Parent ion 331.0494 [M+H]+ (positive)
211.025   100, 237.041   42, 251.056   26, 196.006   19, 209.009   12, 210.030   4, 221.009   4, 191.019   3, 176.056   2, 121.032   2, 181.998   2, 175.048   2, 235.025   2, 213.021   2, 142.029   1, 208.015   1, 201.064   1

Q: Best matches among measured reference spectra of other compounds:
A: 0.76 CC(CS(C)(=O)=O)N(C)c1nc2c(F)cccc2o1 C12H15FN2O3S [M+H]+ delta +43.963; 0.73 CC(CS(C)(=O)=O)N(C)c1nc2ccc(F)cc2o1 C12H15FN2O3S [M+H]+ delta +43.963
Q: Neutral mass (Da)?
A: 330.0417
Q: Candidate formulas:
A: C14H10N4O4S (-0.5 ppm), C11H14ClF3N2O2S (+1.4 ppm), C14H7F5N2O2 (-2.0 ppm), C11H17ClFO6P (-4.3 ppm), C17H9F3N2S (-5.2 ppm); 100 CHNOPSFCl formulas within 10 ppm
Q: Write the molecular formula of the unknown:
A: C11H14ClF3N2O2S
Q: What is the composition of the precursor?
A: C11H15ClF3N2O2S+
Q: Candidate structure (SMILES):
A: CC(CS(C)(=O)=O)N(C)c1ncc(C(F)(F)F)cc1Cl
Q: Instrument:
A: Bruker timsTOF Pro 2
Q: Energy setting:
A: 40 eV
Q: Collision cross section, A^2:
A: 162.6
